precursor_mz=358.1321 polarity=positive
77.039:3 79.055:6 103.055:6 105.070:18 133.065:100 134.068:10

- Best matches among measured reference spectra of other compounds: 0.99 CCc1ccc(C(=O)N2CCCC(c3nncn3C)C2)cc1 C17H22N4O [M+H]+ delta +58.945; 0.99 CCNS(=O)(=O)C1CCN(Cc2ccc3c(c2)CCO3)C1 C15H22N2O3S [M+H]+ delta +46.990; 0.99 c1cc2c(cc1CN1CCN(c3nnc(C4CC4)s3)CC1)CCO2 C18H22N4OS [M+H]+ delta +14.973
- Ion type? [M+H]+
- Exact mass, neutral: 357.1244
- Assigned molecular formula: C19H20ClN3O2
- List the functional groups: amide, benzene ring, pyridine, piperazine, aryl chloride
- Compound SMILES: CCc1ccc(C(=O)N2CCN(C(=O)c3ccc(Cl)cn3)CC2)cc1
- Any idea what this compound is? 1-(5-chloropyridine-2-carbonyl)-4-(4-ethylbenzoyl)piperazine
- Instrument: Bruker timsTOF Pro 2
- Which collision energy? 40 eV
- Collision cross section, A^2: 184.8
